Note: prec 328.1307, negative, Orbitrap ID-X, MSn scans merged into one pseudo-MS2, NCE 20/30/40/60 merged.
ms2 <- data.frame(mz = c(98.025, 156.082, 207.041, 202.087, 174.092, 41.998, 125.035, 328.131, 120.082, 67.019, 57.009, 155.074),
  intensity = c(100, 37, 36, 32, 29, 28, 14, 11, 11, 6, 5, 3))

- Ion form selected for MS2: [M-H]-
- MolecularFormula: C17H19N3O4
- Assigned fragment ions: 207.041 C9H7N2O4-; 202.087 C12H12NO2-; 174.092 C11H12NO-; 156.082 C11H10N-; 98.025 C4H4NO2-
- Putative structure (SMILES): Cc1ccc(NC(=O)CCC(=O)NNC(=O)c2ccco2)c(C)c1
